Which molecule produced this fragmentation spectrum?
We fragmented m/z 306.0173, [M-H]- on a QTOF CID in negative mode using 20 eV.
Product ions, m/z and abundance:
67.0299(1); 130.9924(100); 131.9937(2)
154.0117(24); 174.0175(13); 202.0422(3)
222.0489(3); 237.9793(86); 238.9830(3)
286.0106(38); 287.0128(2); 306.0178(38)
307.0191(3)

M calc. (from [M-H]-): 306.0173 + 1.0073 = 307.0246 Da
Elemental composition C10H8F3N3O3S (+2.4 ppm, RDBE 7), picked from 68 formulas within 10 ppm.
Main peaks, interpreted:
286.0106 C10H6F2N3O3S-, loss of hydrogen fluoride (FH)
237.9793 C7H3F3NO3S-, loss of C3H4N2
174.0175 C7H3F3NO-, loss of C3H4N2O2S
130.9924 C3H3N2O2S-, loss of C7H4F3NO
Fragment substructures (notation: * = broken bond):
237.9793 *S(=O)(=O)Nc1cc(C(F)(F)F)ccc1O
174.0175 *Nc1cc(C(F)(F)F)ccc1O
130.9924 *S(=O)(=O)c1cn[nH]c1
The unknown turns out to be N-[2-hydroxy-5-(trifluoromethyl)phenyl]-1H-pyrazole-4-sulfonamide; its formula is C10H8F3N3O3S and its SMILES is O=S(=O)(Nc1cc(C(F)(F)F)ccc1O)c1cn[nH]c1.
